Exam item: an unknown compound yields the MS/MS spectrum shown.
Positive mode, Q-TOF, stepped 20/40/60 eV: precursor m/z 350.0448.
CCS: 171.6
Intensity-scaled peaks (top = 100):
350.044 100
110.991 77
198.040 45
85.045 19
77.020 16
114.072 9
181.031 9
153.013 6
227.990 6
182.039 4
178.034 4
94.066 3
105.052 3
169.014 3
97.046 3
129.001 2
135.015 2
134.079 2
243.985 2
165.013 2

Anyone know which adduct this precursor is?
[M+H]+
Formula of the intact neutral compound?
C12H13F2N3O3S2
Detected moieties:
sulfonamide, thiophene
Propose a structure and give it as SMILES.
C(NS(=O)(=O)CCC1CC1(F)F)c1noc(-c2cccs2)n1
